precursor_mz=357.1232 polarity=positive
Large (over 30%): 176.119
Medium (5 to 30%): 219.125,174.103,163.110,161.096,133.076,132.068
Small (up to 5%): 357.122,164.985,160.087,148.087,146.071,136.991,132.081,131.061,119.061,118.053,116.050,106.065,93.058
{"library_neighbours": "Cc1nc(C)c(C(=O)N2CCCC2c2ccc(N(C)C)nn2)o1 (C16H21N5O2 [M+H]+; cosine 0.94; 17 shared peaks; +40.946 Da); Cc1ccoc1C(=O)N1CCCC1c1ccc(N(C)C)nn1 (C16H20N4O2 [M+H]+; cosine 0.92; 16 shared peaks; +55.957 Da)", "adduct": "[M+H]+", "formula": "C17H17ClN6O", "fragments": "219.125 C11H15N4O+; 176.119 C10H14N3+; 174.103 C10H12N3+; 133.076 C8H9N2+; 132.068 C8H8N2+", "name": "5-chloro-6-{2-[6-(dimethylamino)pyridazin-3-yl]pyrrolidine-1-carbonyl}pyridine-3-carbonitrile", "smiles": "n1cc(C#N)cc(Cl)c1C(=O)N1CCCC1c1ccc(N(C)C)nn1", "instrument": "Bruker timsTOF Pro 2", "collision_energy": "40 eV", "ccs": "186.1"}
